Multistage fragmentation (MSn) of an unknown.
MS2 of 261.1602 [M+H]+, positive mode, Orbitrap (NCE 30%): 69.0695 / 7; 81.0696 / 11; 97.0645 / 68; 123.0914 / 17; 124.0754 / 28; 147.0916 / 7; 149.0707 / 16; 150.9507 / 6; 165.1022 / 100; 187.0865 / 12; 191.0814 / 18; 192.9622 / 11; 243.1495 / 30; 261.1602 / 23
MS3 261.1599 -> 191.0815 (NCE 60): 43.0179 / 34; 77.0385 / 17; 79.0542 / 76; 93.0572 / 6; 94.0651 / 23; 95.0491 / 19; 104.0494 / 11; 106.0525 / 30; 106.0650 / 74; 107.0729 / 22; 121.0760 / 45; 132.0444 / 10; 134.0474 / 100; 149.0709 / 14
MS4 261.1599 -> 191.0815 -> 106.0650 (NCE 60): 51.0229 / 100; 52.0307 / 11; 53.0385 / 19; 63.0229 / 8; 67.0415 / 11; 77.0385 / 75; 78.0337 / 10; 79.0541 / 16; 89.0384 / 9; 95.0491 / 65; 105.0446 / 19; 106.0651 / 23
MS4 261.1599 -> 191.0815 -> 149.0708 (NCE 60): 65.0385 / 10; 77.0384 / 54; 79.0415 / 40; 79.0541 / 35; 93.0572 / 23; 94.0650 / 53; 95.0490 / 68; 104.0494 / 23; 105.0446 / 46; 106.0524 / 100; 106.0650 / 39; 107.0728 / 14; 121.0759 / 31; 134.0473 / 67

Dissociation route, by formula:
C15H21N2O2+ -(C5H10)-> C10H11N2O2+ -(C3H3NO2)-> C7H8N+
C15H21N2O2+ -(C5H10)-> C10H11N2O2+ -(C2H2O)-> C8H9N2O+
- What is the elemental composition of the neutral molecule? C15H20N2O2
- Write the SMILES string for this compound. C(=O)(Nc1cccc(NC(C)=O)c1C)C1CC1(C)C
